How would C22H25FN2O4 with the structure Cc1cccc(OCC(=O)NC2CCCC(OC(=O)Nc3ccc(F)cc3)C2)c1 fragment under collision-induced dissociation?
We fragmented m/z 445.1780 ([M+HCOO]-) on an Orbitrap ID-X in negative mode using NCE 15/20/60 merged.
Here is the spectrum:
44.998 24
75.008 45
106.066 105
107.050 500
204.138 372
262.144 999
399.173 40
